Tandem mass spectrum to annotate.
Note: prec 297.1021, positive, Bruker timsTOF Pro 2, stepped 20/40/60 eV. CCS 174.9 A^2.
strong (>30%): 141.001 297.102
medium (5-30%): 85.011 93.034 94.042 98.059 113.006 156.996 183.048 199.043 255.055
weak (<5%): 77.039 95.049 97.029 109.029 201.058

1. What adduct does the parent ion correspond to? [M+H]+
2. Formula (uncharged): C12H16N4O3S
3. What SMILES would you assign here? Cc1nn[nH]c1NS(=O)(=O)c1ccc(OC(C)C)cc1
